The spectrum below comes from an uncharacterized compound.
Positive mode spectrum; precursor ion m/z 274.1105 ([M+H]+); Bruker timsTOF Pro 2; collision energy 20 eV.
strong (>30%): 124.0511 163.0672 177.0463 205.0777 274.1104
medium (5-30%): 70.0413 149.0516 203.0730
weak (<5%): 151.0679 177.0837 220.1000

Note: [M+H]+ assumed; M = 274.1105 - 1.0073 = 273.1032 Da.
Elemental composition C13H12FN5O (+2.3 ppm, RDBE 10), picked from 23 formulas within 10 ppm.
Fragments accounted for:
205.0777 C11H10FN2O+, loss of C2H3N3
177.0463 C9H6FN2O+, loss of C4H7N3
163.0672 C9H8FN2+, loss of C4H5N3O
151.0679 C8H8FN2+, loss of C5H5N3O
149.0516 C8H6FN2+, loss of C5H7N3O
70.0413 C2H4N3+, loss of C11H9FN2O
Portions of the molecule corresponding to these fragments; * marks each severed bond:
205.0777 *CCc1nc(-c2ccc(C)cc2F)no1
177.0463 *c1nc(-c2ccc(C)cc2F)no1
70.0413 *n1cncn1
Compound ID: 3-(2-fluoro-4-methylphenyl)-5-[2-(1H-1,2,4-triazol-1-yl)ethyl]-1,2,4-oxadiazole; molecular formula C13H12FN5O; SMILES Cc1ccc(-c2noc(CCn3cncn3)n2)c(F)c1
